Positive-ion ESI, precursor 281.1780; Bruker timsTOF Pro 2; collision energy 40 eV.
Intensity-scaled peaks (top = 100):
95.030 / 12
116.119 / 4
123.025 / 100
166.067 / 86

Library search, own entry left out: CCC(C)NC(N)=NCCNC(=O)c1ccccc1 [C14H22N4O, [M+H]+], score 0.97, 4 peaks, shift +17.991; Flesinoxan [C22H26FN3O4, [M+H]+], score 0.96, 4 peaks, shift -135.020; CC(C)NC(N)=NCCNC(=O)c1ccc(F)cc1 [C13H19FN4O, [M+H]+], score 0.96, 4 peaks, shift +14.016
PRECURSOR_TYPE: [M+H]+
From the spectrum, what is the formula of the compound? C14H21FN4O
Fragment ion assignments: 166.067 C9H9FNO+; 123.025 C7H4FO+; 116.119 C5H14N3+; 95.030 C6H4F+
Determine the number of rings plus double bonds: 6
Please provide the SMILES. c1(C(=O)NCCN=C(N)NCC(C)C)ccc(F)cc1
